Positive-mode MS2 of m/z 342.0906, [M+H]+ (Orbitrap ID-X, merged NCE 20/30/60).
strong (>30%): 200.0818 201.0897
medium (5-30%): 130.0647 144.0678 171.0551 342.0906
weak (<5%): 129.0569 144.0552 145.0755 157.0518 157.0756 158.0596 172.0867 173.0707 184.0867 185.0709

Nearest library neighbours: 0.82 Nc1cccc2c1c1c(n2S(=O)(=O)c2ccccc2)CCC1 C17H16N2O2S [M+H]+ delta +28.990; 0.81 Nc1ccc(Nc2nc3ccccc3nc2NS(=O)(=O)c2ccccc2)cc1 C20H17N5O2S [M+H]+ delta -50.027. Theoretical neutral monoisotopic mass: 341.0834. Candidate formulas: C17H15N3O3S (-0.3 ppm), C20H11F4N (+1.6 ppm), C12H22Cl2N3O2P (+1.9 ppm), C10H21ClN5O2PS (-2.6 ppm); 43 CHNOPSFCl formulas within 5 ppm. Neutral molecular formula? C17H15N3O3S. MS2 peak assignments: 201.0897 C11H11N3O+, 200.0818 C11H10N3O+, 144.0678 C9H8N2+. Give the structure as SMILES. Cn1nc(-c2ccccc2NS(=O)(=O)c2ccccc2)ccc1=O.
